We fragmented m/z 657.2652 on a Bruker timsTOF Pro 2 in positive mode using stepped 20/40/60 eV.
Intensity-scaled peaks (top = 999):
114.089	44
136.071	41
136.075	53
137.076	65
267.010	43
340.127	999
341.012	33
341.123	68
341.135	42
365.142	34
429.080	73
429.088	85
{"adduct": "[2M+Na]+", "neutral_mass": "317.1376", "formula": "C16H19N3O4", "name": "2-(methoxymethyl)-1-(2-{1H-pyrrolo[2,3-b]pyridin-3-yl}acetyl)pyrrolidine-2-carboxylic acid", "smiles": "COCC1(C(=O)O)CCCN1C(=O)Cc1c[nH]c2ncccc12"}
